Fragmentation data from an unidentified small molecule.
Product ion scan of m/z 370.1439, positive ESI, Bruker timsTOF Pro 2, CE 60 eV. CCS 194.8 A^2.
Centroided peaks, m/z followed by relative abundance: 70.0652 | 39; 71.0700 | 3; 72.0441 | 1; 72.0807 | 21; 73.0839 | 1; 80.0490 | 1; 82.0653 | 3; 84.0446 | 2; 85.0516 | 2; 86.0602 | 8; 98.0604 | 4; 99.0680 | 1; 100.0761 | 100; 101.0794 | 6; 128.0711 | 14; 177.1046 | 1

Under [M+H]+, neutral M equals 370.1439 - 1.0073 = 369.1366 Da.
86 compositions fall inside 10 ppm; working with C16H23N3O5S (+2.1 ppm; RDBE 7).
Key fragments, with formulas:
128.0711 C6H10NO2+, loss of C10H14N2O3S
100.0761 C5H10NO+, loss of C11H14N2O4S; methylene-morpholinium
98.0604 C5H8NO+, loss of C11H16N2O4S
86.0602 C4H8NO+, loss of C12H16N2O4S
72.0807 C4H10N+, loss of C12H14N2O5S
70.0652 C4H8N+, loss of C12H16N2O5S; pyrrolinium (proline/pyrrolidine immonium)
Top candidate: N-[2-hydroxy-5-(pyrrolidine-1-sulfonyl)phenyl]-4-methylmorpholine-2-carboxamide, C16H23N3O5S, SMILES CN1CCOC(C(=O)Nc2cc(S(=O)(=O)N3CCCC3)ccc2O)C1
